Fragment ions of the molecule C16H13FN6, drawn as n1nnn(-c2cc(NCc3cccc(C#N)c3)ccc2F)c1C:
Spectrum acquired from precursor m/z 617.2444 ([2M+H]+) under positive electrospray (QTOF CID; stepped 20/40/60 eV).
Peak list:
S (>30%) | 165.071 309.127 [C16H14FN6+]
M (5-30%) | 116.050 [C8H6N+] 178.078 261.116 266.110 281.120
W (<5%) | 225.082 [C14H10FN2+] 240.092
CCS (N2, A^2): 237.6
